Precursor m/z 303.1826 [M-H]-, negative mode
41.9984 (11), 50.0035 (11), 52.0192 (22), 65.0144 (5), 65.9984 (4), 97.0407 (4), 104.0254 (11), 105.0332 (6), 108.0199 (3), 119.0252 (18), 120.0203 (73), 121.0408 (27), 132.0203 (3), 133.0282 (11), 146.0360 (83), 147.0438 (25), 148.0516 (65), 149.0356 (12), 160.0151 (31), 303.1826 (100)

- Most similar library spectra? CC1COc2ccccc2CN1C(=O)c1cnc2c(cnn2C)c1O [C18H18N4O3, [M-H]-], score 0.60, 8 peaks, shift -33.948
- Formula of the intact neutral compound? C16H24N4O2
- The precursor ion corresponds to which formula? C16H23N4O2-
- Product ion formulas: 160.0151 C7H2N3O2-, 148.0516 C7H6N3O-, 146.0360 C7H4N3O-
- Inferred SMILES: Cc1nn2cc[nH]c(=O)c2c1C(=O)N(CC(C)C)CC(C)C
- Which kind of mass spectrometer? Orbitrap ID-X, MSn scans merged into one pseudo-MS2
- CE: merged NCE 20/40/60
